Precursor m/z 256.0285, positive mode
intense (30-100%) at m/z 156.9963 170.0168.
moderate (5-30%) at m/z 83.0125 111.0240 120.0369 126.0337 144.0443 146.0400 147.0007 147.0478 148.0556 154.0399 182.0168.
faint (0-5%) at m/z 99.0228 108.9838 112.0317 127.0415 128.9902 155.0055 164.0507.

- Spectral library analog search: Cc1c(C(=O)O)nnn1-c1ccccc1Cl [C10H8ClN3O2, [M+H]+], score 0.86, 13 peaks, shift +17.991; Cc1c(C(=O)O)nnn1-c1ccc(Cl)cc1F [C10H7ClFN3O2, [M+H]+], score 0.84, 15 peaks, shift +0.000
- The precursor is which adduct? [M+H]+
- Enter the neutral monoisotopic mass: 255.0211
- Which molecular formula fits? C10H7ClFN3O2
- What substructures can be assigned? carboxylic acid, benzene ring, aryl fluoride, aryl chloride
- Compound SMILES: Cc1c(C(=O)O)nnn1-c1ccc(F)c(Cl)c1
- Instrument: Orbitrap ID-X
- CE: NCE 60%
